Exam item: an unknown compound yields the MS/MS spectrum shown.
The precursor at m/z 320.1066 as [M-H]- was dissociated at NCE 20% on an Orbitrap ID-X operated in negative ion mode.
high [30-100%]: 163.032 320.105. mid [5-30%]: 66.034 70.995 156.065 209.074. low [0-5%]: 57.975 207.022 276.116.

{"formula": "C15H19N3O3S", "name": "EiM08-09945", "smiles": "Cc1nc(-n2cccc2)sc1C(=O)NC(CC(C)C)C(=O)O"}
